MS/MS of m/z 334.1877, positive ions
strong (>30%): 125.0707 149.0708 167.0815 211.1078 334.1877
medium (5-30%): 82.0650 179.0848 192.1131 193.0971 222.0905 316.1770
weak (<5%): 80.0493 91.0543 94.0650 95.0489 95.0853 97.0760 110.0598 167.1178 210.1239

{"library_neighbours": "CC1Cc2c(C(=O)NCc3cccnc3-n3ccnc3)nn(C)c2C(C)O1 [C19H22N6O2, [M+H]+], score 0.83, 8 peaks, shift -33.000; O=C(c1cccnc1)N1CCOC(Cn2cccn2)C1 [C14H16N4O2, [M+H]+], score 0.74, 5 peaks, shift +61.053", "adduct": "[M+H]+", "candidate_formulas": "C16H23N5O3 (+1.0 ppm), C13H27ClF3N3O (+2.8 ppm), C12H27F3N3O2P (+3.4 ppm), C14H28N3O4P (-4.0 ppm); 13 CHNOPSFCl formulas within 5 ppm", "formula": "C16H23N5O3", "neutral_losses": "H2O (water) to 316.1770", "rdbe": "8", "smiles": "CC1=NNC(=O)C1CCNC(=O)c1nn(C)c2c1CC(C)OC2C", "instrument": "Orbitrap ID-X", "collision_energy": "stepped or merged NCE 20/30/60"}
